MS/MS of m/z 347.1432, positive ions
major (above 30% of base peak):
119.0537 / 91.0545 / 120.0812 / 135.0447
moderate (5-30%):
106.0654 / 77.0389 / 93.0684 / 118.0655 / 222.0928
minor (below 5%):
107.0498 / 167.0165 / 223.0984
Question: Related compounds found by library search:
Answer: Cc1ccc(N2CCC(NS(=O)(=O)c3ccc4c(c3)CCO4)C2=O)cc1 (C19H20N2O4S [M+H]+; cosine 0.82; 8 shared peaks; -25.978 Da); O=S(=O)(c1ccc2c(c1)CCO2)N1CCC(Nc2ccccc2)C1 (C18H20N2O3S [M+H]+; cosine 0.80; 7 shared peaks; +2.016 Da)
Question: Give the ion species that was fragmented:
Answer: [M+H]+
Question: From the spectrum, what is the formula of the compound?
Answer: C18H22N2O3S
Question: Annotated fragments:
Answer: 120.0812 C8H10N+; 106.0654 C7H8N+; 93.0684 C7H9+; 91.0545 C7H7+; 77.0389 C6H5+
Question: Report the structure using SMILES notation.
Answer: c1cc2c(cc1S(=O)(=O)Nc1cc(CN(C)C)ccc1C)CCO2
Question: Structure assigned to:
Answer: N-{5-[(dimethylamino)methyl]-2-methylphenyl}-2,3-dihydro-1-benzofuran-5-sulfonamide
Question: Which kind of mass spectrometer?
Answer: Bruker timsTOF Pro 2
Question: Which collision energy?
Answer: 60 eV
Question: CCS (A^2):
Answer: 185.3
